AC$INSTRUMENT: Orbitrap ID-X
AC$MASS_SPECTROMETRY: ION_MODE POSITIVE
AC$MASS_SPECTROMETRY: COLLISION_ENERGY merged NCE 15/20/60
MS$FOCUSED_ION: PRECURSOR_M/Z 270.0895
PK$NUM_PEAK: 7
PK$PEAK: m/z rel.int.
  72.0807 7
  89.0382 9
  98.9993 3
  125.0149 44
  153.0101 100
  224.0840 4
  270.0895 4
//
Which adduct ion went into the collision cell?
[M+H]+
Give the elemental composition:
C13H16ClNO3
Identify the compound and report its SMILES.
CCC(C(=O)O)N(C)C(=O)c1ccc(C)cc1Cl
